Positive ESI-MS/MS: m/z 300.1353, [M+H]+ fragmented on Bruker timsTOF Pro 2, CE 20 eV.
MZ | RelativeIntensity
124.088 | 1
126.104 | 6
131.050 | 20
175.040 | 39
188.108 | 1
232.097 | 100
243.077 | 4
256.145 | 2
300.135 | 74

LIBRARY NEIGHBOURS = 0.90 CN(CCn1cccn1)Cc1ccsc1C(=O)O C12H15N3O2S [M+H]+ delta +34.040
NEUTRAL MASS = 299.1270
FORMULA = C16H17N3O3
FRAGMENTS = 232.097 C13H14NO3+; 175.040 C10H7O3+; 131.050 C9H7O+; 126.104 C6H12N3+
SMILES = c1cccc2oc(C(=O)O)c(CN(C)CCn3cccn3)c12
NAME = 3-({methyl[2-(1H-pyrazol-1-yl)ethyl]amino}methyl)-1-benzofuran-2-carboxylic acid
